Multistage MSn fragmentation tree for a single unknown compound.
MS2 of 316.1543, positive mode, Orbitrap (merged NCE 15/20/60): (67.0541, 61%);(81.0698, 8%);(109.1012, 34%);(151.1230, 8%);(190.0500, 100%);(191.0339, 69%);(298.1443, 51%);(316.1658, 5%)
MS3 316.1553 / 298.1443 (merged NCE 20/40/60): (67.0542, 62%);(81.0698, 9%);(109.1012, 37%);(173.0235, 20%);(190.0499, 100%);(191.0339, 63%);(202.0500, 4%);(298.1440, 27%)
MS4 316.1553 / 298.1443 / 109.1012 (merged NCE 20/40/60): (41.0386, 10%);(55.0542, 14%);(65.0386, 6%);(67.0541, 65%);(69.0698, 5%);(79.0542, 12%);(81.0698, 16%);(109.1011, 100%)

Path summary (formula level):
C18H22NO4+, minus H2O gives C18H20NO3+, minus C10H7NO3 gives C8H13+
Fragmented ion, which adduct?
[M+H]+
What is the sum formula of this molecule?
C18H21NO4
Propose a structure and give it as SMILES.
O=C(NCC1(O)CCCCCC1)c1cc2ccccc2oc1=O
